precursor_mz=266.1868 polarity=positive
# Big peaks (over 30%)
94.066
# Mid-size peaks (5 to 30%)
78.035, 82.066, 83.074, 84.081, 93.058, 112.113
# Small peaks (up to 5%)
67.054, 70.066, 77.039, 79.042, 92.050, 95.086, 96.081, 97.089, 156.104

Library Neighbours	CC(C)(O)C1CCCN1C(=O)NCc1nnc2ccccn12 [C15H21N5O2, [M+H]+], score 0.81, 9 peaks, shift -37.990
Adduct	[M+H]+
Neutral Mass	265.1790
Formula	C14H23N3O2
Fragments	112.113 C7H14N+, 94.066 C6H8N+, 84.081 C5H10N+
Diagnostic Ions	70.066 = pyrrolinium (proline/pyrrolidine immonium)
Smiles	CCC1(CO)CCCN1C(=O)NCc1cccn1C
Instrument	Bruker timsTOF Pro 2
Collision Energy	60 eV
Ccs	165.9
